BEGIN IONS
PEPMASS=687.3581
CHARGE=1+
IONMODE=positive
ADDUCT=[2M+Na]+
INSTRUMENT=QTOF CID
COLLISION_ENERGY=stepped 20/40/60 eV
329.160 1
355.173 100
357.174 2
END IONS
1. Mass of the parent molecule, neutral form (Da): 332.1848
2. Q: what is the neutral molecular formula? C17H24N4O3
3. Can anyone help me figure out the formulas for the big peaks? 355.173 C17H24N4NaO3+
4. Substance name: 5-(2-carbamoyl-4-methylpiperidine-1-carbonyl)-N,N,6-trimethylpyridine-2-carboxamide
5. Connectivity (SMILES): Cc1nc(C(=O)N(C)C)ccc1C(=O)N1CCC(C)CC1C(N)=O
